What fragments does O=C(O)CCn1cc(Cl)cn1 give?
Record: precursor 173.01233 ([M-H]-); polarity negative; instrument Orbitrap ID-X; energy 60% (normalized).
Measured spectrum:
-----
65.01407:9
73.97985:13
100.99075:100
-----
